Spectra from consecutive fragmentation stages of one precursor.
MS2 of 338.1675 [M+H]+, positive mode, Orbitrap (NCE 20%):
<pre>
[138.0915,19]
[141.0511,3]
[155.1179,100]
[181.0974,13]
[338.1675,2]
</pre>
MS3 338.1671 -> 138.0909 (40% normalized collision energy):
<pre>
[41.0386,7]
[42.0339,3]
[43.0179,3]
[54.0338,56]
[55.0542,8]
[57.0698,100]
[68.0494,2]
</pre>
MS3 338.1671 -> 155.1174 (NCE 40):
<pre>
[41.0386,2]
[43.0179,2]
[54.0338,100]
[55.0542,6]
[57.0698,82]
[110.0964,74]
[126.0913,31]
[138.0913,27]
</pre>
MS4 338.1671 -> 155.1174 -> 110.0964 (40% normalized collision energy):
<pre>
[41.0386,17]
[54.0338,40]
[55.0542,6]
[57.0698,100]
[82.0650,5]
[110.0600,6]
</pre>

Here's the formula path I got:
C17H22F2N3O2+ -(C9H10F2N2O)-> C8H12NO+
C17H22F2N3O2+ -(C9H7F2NO)-> C8H15N2O+ -(CH3NO)-> C7H12N+
What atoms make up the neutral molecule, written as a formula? C17H21F2N3O2
Please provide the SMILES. CC(NC(=O)NCc1nc(C(C)(C)C)co1)c1cccc(F)c1F
State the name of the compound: 3-[(4-tert-butyl-1,3-oxazol-2-yl)methyl]-1-[1-(2,3-difluorophenyl)ethyl]urea
